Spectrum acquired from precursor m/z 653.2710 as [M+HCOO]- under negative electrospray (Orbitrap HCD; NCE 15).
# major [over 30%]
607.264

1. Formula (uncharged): C33H40N2O9
2. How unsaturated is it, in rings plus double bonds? 15
3. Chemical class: Alkaloids and derivatives > Yohimbine alkaloids
4. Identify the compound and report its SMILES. COC(=O)C1C2CC3c4[nH]c5cc(OC)ccc5c4CCN3CC2CC(OC(=O)c2cc(OC)c(OC)c(OC)c2)C1OC
5. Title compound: reserpine
6. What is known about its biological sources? Rauvolfia serpentina, Rauvolfia verticillata, Alstonia constricta and others
